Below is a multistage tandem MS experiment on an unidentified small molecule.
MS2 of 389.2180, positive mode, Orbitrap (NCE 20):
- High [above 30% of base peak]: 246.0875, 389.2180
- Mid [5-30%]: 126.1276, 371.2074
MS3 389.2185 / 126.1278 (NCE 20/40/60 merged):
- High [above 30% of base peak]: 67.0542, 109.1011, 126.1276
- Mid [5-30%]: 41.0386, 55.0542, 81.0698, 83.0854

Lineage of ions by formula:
C20H29N4O4+, minus C12H13N3O4 gives C8H16N+
{"adduct": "[M+H]+", "formula": "C20H28N4O4", "smiles": "O=C(NCC1(O)CCCCCC1)Nc1ccc2nc(N3CCOCC3)oc2c1", "name": "1-[(1-hydroxycycloheptyl)methyl]-3-[2-(morpholin-4-yl)-1,3-benzoxazol-6-yl]urea"}
